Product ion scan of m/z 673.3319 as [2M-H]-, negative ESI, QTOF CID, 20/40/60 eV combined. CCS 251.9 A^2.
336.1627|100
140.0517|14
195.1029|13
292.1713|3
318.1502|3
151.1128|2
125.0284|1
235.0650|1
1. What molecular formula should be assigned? C18H24FNO4
2. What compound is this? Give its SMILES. COc1cc(F)cc(NC(=O)C(C)(CC(=O)O)C2CCCCC2)c1
